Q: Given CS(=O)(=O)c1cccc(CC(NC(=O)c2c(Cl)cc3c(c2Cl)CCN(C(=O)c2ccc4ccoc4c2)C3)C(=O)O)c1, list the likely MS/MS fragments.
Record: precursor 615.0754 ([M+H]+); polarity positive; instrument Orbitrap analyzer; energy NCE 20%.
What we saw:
strong (> 30 %): 145.028 | medium (5–30 %): 168.089 227.998 372.020 | weak (≤ 5 %): 167.085 425.051 453.043
